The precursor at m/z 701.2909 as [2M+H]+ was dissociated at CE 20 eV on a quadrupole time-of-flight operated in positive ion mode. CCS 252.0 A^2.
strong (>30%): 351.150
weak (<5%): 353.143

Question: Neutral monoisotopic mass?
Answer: 350.1413
Question: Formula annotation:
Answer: C16H22N4O3S
Question: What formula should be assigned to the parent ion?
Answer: C32H45N8O6S2+
Question: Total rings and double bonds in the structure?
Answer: 8
